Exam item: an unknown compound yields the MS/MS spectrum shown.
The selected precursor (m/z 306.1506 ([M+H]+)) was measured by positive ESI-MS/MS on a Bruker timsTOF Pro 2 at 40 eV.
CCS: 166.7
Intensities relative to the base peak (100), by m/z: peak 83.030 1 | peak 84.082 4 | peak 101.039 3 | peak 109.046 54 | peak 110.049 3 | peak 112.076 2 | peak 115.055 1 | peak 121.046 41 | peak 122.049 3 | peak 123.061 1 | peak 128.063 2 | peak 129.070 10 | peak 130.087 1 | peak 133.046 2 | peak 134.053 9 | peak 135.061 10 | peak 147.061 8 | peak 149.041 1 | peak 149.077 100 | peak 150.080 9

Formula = C17H20FNO3
Smiles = CC1(C(=O)O)CCN(C(=O)C2(c3cccc(F)c3)CCC2)C1
